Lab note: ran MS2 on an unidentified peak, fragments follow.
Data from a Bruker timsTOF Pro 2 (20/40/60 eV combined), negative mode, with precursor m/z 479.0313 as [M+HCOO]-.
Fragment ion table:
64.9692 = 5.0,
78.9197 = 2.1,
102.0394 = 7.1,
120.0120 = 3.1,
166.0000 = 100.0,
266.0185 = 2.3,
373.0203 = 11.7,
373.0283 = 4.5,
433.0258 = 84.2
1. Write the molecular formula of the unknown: C16H23BrN2O3S2
2. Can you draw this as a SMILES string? CC(C)(C(=O)NCCS(=O)(=O)N1CCSCC1)c1cccc(Br)c1
